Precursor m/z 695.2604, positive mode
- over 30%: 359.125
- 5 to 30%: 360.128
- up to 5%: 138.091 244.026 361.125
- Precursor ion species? [2M+Na]+
- Candidate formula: C16H21ClN4O2
- What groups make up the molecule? alcohol, urea, benzene ring, piperidine, imidazole, aryl chloride
- Compound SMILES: Cn1c(CNC(=O)N2CCCC(CO)C2)nc2cccc(Cl)c21
- Which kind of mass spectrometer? Bruker timsTOF Pro 2
- Energy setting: 20/40/60 eV combined
- Collision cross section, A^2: 245.3
